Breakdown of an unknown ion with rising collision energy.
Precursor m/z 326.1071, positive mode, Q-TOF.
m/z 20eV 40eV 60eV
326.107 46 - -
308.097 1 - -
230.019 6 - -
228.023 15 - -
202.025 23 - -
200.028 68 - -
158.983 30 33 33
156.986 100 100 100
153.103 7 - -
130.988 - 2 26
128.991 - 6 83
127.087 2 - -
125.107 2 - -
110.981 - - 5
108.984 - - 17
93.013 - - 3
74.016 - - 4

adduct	[M+H]+
fragments	200.028 C9H8ClFNO+; 156.986 C7H3ClFO+; 128.991 C6H3ClF+; 108.984 C6H2Cl+
formula	C15H17ClFN3O2
smiles	CC(NC(=O)c1ccc(Cl)cc1F)c1nc(C(C)(C)C)no1
